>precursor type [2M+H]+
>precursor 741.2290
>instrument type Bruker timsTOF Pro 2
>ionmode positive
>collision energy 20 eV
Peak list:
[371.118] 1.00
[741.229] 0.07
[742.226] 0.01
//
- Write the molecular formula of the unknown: C18H18N4O3S
